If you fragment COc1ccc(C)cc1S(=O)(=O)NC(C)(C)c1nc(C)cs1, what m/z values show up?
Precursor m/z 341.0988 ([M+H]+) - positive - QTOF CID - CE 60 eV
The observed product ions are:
large [> 30 %]: 140.054
medium [5–30 %]: 112.023; 100.023; 73.012
